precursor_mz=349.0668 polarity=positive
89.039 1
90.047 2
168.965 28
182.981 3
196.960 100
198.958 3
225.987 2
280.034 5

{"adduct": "[M+H]+", "formula": "C15H17BrN4O", "precursor_ion": "C15H18BrN4O+", "smiles": "Cc1cc(Br)cc(C(=O)N2CCC(n3ccnn3)CC2)c1", "instrument": "Bruker timsTOF Pro 2", "collision_energy": "40 eV", "ccs": "174.7"}
